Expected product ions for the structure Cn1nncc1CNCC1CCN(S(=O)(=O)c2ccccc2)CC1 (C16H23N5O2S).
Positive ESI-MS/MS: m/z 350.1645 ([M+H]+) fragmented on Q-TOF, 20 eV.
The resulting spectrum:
strong (>30%): 238.090 350.165
medium (5-30%): 236.074 267.116 322.159
weak (<5%): 84.056 96.056 181.158
CCS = 177.0
